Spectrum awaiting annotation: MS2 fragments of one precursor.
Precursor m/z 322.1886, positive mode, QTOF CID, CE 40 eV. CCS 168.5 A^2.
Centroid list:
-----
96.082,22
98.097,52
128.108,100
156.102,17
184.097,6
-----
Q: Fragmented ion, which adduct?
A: [M+H]+
Q: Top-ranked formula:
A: C15H23N5O3
Q: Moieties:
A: amide; lactam; methoxy
Q: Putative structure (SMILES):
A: COC1CCCCN(CC(=O)N2CCn3nc(C)nc3C2)C1=O
